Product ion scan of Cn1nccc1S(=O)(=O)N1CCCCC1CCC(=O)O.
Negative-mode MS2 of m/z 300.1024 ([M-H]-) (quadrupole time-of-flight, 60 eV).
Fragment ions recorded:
MZ <- c(63.964, 64.970, 77.966, 78.974, 81.046, 82.017, 96.057, 145.008, 146.005, 160.019)
RelativeIntensity <- c(0.03, 0.03, 1.00, 0.02, 0.90, 0.12, 0.08, 0.27, 0.03, 0.56)
CCS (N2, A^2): 166.7
